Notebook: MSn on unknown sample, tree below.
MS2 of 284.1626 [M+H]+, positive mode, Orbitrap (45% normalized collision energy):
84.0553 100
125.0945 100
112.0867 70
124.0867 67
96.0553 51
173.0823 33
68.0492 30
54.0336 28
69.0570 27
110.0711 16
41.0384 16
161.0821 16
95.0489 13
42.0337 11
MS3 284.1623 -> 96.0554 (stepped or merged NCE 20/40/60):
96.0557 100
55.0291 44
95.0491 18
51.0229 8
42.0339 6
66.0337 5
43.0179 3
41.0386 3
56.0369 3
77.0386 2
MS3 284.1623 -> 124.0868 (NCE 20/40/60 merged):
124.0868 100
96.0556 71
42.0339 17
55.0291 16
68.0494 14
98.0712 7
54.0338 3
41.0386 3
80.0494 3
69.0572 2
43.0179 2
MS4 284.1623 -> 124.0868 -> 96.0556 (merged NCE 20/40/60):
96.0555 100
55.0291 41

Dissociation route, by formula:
C14H18N7+ -(C10H12N4)-> C4H6N3+
C14H18N7+ -(C8H8N4)-> C6H10N3+ -(C2H4)-> C4H6N3+
Formula	C14H17N7
Smiles	CCn1nnc(C)c1CNc1cnn(-c2ccccc2)n1
